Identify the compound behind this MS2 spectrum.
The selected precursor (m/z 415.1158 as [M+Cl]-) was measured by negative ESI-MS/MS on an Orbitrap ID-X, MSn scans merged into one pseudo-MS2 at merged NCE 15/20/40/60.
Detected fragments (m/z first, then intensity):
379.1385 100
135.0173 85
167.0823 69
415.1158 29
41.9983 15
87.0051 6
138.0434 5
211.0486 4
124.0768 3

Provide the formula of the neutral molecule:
C18H19F3N4O2
Proposed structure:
C1CCC(NC(=O)c2cccc(-n3nccc3C(F)(F)F)c2)(C(=O)NC)C1
